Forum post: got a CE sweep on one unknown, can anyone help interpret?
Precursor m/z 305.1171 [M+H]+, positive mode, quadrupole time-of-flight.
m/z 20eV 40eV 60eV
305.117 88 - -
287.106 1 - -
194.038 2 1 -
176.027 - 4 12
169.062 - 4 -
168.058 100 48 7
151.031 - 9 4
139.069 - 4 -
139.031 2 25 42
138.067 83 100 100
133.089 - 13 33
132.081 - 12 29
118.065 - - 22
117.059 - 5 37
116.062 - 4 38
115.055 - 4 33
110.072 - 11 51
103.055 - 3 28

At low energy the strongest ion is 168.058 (C9H11ClN+), but at high energy 138.067 (C6H8N3O+) outgrows it.
fragments: 176.027 C10H7ClN+, 168.058 C9H11ClN+, 139.031 C8H8Cl+, 138.067 C6H8N3O+, 133.089 C9H11N+, 132.081 C9H10N+, 118.065 C8H8N+, 117.059 C8H7N+
formula: C15H17ClN4O
smiles: Cc1cc(NC(=O)N2CCc3ccc(Cl)cc3C2)nn1C
